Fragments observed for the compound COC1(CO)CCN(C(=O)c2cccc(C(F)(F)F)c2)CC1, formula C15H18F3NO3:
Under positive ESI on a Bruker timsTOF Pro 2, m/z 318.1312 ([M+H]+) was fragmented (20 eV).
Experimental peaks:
{"productMz": [173.022,268.095,286.106,318.132],
 "y": [57,24,100,5],
 "ion": ["C8H4F3O+","C14H13F3NO+","C14H15F3NO2+","C15H19F3NO3+"]}
Ion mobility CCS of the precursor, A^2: 171.0
